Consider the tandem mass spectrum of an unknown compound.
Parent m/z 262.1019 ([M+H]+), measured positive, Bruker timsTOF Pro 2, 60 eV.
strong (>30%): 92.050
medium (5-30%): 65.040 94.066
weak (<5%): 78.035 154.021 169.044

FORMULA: C13H15N3OS
SMILES: c1(C(=O)Nc2nc(CC)c(C)s2)cccc(C)n1
